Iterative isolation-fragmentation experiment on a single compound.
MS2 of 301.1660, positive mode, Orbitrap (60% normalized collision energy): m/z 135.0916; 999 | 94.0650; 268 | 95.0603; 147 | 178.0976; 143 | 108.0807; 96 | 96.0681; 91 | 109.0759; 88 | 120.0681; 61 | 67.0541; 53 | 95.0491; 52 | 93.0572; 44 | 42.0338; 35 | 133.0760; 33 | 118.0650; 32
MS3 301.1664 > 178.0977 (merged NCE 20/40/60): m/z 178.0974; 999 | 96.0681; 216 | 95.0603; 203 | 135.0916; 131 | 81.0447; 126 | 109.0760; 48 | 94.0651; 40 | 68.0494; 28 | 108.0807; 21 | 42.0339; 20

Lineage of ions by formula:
C16H21N4O2+ -(C7H9NO)-> C9H12N3O+
1. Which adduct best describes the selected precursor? [M+H]+
2. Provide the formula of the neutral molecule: C16H20N4O2
3. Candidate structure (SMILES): COc1cccc(NC(=O)NC2CCCc3nn(C)cc32)c1
